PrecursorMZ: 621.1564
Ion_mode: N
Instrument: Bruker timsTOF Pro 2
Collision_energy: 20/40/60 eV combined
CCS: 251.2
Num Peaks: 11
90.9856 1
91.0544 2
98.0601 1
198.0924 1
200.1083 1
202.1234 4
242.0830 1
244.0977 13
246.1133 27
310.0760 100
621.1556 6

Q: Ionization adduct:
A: [2M-H]-
Q: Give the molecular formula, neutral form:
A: C14H17NO5S
Q: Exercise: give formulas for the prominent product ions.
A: 310.0760 C14H16NO5S-; 246.1133 C14H16NO3-; 244.0977 C14H14NO3-; 202.1234 C13H16NO-
Q: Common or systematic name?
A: 3-{2-[(1,1-dioxo-1lambda6-thiolan-3-yl)formamido]ethyl}benzoic acid
Q: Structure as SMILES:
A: O=C(O)c1cccc(CCNC(=O)C2CCS(=O)(=O)C2)c1
